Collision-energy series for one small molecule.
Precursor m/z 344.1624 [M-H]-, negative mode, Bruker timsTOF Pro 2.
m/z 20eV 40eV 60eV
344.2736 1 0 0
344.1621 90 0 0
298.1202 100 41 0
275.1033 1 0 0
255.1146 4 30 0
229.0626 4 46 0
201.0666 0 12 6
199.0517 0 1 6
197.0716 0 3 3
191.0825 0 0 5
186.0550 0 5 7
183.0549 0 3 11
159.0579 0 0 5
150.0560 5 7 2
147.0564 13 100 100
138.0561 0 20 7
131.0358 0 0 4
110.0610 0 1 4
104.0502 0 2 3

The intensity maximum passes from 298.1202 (C16H16N3O3-) at low energy to 147.0564 (C8H7N2O-) at high energy.
1. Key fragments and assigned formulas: 298.1202 C16H16N3O3-, 255.1146 C15H15N2O2-, 229.0626 C12H9N2O3-, 201.0666 C11H9N2O2-, 183.0549 C11H7N2O-, 147.0564 C8H7N2O-, 138.0561 C7H8NO2-
2. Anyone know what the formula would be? C18H23N3O4
3. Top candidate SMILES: Cc1c(NC(=O)OCC)cccc1NC(=O)C1CC(=O)N(C2CC2)C1
4. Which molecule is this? ethyl N-[3-(1-cyclopropyl-5-oxopyrrolidine-3-amido)-2-methylphenyl]carbamate
